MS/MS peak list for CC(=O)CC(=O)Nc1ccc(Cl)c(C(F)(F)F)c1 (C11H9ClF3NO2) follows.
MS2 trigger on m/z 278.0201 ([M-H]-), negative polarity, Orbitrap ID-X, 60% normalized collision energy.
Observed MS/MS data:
41.0029 14.7 | 57.0341 26.2 | 83.0134 100.0 | 193.9981 38.1
